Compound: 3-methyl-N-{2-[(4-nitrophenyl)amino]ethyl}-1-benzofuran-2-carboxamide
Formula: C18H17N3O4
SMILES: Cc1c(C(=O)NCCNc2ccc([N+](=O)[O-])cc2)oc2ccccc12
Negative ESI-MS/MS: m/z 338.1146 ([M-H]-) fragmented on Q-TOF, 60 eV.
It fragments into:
[103.055, 10](C8H7-)  [107.038, 50](C6H5NO-)  [131.051, 9](C9H7O-)  [137.036, 100](C6H5N2O2-)
CCS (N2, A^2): 186.9
